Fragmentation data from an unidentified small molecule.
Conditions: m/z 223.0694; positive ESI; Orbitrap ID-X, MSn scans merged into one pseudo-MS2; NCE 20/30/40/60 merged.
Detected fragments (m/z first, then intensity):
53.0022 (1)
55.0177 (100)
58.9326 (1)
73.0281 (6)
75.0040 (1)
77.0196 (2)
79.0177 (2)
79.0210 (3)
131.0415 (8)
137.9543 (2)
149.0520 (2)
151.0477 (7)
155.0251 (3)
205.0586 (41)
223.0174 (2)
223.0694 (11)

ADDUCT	[M+H]+
FORMULA	C8H9F3N2O2
SMILES	FC(F)(F)c1cc(C)n(CCC(=O)O)n1
